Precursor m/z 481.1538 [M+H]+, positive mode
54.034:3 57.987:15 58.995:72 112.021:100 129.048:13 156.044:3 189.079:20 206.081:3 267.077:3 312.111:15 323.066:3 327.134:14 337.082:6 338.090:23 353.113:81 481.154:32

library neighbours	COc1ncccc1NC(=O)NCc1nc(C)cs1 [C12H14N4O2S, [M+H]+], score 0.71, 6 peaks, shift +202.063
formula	C24H24N4O5S
class	Ethers
smiles	COc1cc(Oc2ccnc3cc(OC)c(OC)cc23)ccc1NC(=O)NC(C)c1nccs1
instrument	Orbitrap ID-X, MSn scans merged into one pseudo-MS2
collision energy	merged NCE 20/40/45/60
